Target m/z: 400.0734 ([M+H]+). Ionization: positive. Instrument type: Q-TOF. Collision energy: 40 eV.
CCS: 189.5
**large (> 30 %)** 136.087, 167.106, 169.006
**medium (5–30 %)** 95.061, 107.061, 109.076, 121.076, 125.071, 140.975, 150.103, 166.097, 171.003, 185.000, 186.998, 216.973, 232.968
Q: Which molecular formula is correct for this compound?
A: C16H18ClN3O5S
Q: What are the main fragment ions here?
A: 169.006 C6H5N2O2S+, 136.087 C7H10N3+, 109.076 C6H9N2+
Q: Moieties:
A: sulfonamide; benzene ring; morpholine; pyrazole; aryl chloride
Q: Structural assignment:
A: Cn1cc(C2CN(S(=O)(=O)c3cc4c(cc3Cl)OCCO4)CCO2)cn1
